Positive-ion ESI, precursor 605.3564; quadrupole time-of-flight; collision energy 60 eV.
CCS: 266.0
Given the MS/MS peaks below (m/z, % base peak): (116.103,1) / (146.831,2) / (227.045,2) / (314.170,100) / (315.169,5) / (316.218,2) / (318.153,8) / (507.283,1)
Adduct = [2M+Na]+
Formula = C17H25NO3
Fragments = 314.170 C17H25NNaO3+
